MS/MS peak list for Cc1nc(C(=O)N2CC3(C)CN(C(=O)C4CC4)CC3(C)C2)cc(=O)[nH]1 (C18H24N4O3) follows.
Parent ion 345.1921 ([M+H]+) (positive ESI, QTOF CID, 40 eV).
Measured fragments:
above 30% of base peak: 96.0810 [C6H10N+], 139.0505 [C6H7N2O2+], 139.1234 [C8H15N2+], 259.1556 [C14H19N4O+], 277.1666 [C14H21N4O2+] | 5-30%: 69.0337 [C4H5O+], 110.0967 [C7H12N+], 152.0823 [C7H10N3O+], 230.1293 [C13H16N3O+], 345.1930 [C18H25N4O3+] | below 5%: 108.0812 [C7H10N+], 109.0396 [C5H5N2O+], 122.0965 [C8H12N+], 124.1130 [C8H14N+], 137.0342 [C6H5N2O2+], 166.0606 [C7H8N3O2+], 218.1295 [C12H16N3O+], 232.1084 [C12H14N3O2+]
